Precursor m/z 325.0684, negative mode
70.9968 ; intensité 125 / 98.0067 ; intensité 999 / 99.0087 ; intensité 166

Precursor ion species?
[M-H]-
Composition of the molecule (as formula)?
C14H18N2O3S2
Parent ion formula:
C14H17N2O3S2-
What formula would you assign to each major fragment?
98.0067 C4H4NS-
Functional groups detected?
sulfonamide, benzene ring, thiazole
Compound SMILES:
c1cc(S(=O)(=O)NCc2nc(C)cs2)c(C)cc1OCC
Which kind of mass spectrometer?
Bruker timsTOF Pro 2
Which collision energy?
40 eV
CCS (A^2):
179.4
